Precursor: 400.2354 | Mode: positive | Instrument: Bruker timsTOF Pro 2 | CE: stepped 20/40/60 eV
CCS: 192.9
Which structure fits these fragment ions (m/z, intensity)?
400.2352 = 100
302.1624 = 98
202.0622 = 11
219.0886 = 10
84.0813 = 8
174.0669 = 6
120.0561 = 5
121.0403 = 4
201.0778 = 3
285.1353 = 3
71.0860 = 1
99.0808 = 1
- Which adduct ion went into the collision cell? [M+H]+
- Formulas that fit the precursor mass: C16H32F3N5OS (+0.4 ppm), C21H29N5O3 (+2.7 ppm), C26H29N3O (-7.4 ppm), C14H34FN7OS2 (+7.8 ppm), C18H39Cl2N3S (+9.9 ppm); 53 CHNOPSFCl formulas within 10 ppm
- Identify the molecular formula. C21H29N5O3
- Connectivity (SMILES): CCC(CC)C(=O)N1CCC(NC(=O)CCc2nc(-c3ccncc3)no2)CC1
